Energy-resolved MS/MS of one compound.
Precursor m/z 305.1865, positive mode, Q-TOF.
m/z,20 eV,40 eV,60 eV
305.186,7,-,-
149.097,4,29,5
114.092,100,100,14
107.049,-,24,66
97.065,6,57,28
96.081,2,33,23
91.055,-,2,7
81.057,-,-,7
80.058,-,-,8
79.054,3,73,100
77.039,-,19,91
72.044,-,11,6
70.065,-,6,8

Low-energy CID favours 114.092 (C6H12NO+), whereas high-energy CID favours 79.054 (C6H7+).
What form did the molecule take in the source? [M+H]+
Assign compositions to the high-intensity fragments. 149.097 C10H13O+, 114.092 C6H12NO+, 107.049 C7H7O+, 97.065 C6H9O+, 96.081 C6H10N+, 79.054 C6H7+, 77.039 C6H5+, 72.044 C3H6NO+
Empirical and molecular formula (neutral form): C17H24N2O3
Enter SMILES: CCCOc1cccc(CNC(=O)NC2CC3CCC2O3)c1
